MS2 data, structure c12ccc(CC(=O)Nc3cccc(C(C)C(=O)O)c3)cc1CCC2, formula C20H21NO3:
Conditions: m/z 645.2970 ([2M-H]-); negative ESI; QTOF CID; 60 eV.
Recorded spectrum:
tall:
120.082 [C8H10N-]; 131.086 [C10H11-]; 157.066 [C11H9O-]; 278.156 [C19H20NO-]
medium:
160.077 [C10H10NO-]
